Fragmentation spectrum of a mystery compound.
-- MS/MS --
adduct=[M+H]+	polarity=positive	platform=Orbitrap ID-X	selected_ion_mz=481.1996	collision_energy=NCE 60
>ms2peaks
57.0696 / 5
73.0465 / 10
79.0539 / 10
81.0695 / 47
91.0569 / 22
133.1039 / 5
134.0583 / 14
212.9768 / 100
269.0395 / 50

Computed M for [M+H]+: 481.1996 - 1.0073 = 480.1923
Elemental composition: C22H37BrN4OSi, +0.7 ppm, RDBE 7.
My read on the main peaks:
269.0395 C10H14BrN4+, loss of C12H24OSi
212.9768 C6H6BrN4+, loss of C16H32OSi
81.0695 C6H9+, loss of C16H29BrN4OSi
79.0539 C6H7+, loss of C16H31BrN4OSi
73.0465 C3H9Si+, loss of C19H29BrN4O
Best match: CCCCNc1ncc2c(Br)cn(C3CCC(O[Si](C)(C)C(C)(C)C)CC3)c2n1 [C22H37BrN4OSi]
Stereoisomers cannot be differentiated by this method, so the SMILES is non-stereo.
